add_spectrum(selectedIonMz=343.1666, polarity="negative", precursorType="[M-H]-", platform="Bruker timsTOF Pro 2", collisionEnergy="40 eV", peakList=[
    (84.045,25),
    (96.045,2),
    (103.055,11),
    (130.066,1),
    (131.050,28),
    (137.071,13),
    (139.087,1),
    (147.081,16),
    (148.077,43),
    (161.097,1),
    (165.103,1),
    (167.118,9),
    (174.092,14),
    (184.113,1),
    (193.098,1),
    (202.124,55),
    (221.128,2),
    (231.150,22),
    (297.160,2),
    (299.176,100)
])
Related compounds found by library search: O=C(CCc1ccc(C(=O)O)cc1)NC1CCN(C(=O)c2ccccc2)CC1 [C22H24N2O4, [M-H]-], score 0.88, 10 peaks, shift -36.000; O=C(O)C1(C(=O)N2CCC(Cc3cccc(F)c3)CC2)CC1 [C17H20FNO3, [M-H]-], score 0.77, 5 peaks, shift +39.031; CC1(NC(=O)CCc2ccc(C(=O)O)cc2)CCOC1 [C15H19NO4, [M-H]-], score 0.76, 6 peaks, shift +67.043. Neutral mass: 344.1736. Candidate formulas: C19H24N2O4 (+0.8 ppm), C15H30ClFO5 (-7.9 ppm), C17H23F3N2O2 (+7.9 ppm), C14H30F2N2OS2 (-8.4 ppm); 52 CHNOPSFCl formulas within 10 ppm. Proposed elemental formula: C19H24N2O4. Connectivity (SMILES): O=C(CCc1ccccc1C(=O)O)NC1CCN(C(=O)C2CC2)CC1. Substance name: 2-{2-[(1-cyclopropanecarbonylpiperidin-4-yl)carbamoyl]ethyl}benzoic acid.
